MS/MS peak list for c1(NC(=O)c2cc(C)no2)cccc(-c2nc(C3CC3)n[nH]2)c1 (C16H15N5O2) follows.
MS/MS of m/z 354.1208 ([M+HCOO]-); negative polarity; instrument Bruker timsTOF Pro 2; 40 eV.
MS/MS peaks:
Ion m/z: 165.043 209.082 223.097 225.079
rel_int: 3 5 5 100
assignment: - - - [C12H9N4O-]
CCS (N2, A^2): 187.1
